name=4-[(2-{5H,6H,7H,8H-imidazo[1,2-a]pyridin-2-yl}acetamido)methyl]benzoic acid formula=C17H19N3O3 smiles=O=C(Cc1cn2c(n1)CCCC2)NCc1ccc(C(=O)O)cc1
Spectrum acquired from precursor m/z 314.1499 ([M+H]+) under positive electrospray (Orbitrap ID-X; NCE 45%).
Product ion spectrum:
107.049[4][C7H7O+] 135.044[25][C8H7O2+] 135.091[100][C8H11N2+] 163.086[11][C9H11N2O+] 190.050[6][C10H8NO3+]
